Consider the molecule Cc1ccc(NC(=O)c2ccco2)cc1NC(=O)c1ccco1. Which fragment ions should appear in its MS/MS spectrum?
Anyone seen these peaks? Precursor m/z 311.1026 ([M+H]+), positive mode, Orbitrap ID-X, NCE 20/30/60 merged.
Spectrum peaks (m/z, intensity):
# Mass,INTENSITY,label
95.0126,100,C5H3O2+
147.0553,10,C8H7N2O+
175.0504,12,C9H7N2O2+
199.0866,9,C12H11N2O+
215.0817,9,C12H11N2O2+
243.0765,61,C13H11N2O3+
293.0924,18,C17H13N2O3+
311.1027,45,C17H15N2O4+
